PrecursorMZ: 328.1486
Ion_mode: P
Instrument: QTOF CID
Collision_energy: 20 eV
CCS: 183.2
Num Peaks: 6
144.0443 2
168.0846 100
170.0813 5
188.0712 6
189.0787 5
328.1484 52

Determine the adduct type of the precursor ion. [M+H]+. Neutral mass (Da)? 327.1405. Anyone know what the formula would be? C18H21N3OS. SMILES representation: CC(NC(=O)c1cccc(CC#N)c1)c1nc(C(C)(C)C)cs1.
